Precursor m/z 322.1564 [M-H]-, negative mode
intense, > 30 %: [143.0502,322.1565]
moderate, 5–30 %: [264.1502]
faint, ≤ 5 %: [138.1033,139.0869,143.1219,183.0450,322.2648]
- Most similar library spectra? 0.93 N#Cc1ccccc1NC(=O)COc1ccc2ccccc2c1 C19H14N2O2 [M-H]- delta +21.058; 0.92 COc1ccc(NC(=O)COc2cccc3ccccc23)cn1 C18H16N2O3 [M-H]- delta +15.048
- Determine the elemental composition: C19H21N3O2
- Molecular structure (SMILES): CC(C)Cn1nccc1NC(=O)COc1cccc2ccccc12
- Which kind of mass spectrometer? Bruker timsTOF Pro 2
- Which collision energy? 20 eV
- Collision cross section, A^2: 178.3
